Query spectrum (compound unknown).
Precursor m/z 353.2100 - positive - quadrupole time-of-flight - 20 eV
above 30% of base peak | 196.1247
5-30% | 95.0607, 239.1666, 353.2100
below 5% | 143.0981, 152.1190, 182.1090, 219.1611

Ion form [M+H]+; neutral M computed as 353.2100 - 1.0073 = 352.2027.
Formula: C16H25FN6O2, +1.2 ppm, RDBE 7 (one of 37 candidates at 10 ppm).
Annotated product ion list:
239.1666 C12H20FN4+, loss of C4H6N2O2
196.1247 C10H15FN3+, loss of C6H11N3O2
95.0607 C5H7N2+, loss of C11H19FN4O2
Here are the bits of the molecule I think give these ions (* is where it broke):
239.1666 *CN(C)CC1CC(F)CN1Cc1ccnn1C
196.1247 *CC1CC(F)CN1Cc1ccnn1C
95.0607 *Cc1ccnn1C
Structure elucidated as N1(Cc2ccnn2C)CC(F)CC1CN(C)Cc1noc(COC)n1; its formula is C16H25FN6O2.
